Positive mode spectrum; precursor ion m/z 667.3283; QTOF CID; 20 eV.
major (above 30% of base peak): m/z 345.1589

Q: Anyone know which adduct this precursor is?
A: [2M+Na]+
Q: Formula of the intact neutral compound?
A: C17H23FN2O3
Q: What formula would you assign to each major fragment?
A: 345.1589 C17H23FN2NaO3+
